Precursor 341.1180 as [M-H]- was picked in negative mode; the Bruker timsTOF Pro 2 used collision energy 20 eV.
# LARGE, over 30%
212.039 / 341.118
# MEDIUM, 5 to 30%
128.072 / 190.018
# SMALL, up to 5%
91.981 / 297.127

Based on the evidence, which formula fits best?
C15H22N2O5S
Ion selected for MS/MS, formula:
C15H21N2O5S-
Candidate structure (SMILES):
N1(S(=O)(=O)NCC(O)Cc2ccccc2)CCCC(C(=O)O)C1
